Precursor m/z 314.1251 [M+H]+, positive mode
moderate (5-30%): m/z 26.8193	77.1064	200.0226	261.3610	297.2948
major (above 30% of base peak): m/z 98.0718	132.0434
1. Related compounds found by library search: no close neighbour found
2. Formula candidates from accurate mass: C15H15N5O3 (+1.1 ppm), C10H18F3N5OS (-1.9 ppm), C9H16N9O2P (+4.4 ppm), C15H20FNO3S (+9.7 ppm); 35 CHNOPSFCl formulas within 10 ppm
3. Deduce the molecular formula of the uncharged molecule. C15H15N5O3
4. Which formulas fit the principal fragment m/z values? 98.0718 C4H8N3+
5. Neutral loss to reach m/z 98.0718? C11H8N2O3
6. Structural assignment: Cc1cc(NC(=O)CCn2c(=O)[nH]c(=O)c3ccccc32)[nH]n1
7. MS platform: Bruker timsTOF Pro 2
8. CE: 40 eV
9. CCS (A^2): 200.3
